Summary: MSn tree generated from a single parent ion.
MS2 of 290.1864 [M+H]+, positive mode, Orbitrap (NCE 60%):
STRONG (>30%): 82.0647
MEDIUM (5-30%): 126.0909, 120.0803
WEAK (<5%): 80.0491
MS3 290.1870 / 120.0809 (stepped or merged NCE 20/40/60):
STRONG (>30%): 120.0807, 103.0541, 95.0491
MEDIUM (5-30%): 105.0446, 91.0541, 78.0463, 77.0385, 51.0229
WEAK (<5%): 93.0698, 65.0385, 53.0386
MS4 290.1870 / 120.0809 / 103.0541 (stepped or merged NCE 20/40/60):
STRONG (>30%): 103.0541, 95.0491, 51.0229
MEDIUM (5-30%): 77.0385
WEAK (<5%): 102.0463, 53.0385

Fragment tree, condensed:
C16H24N3O2+, minus C8H14N2O2 gives C8H10N+, minus H3N gives C8H7+
FORMULA: C16H23N3O2
SMILES: NC(=O)C(Cc1ccccc1)NC(=O)CCC1CCNC1
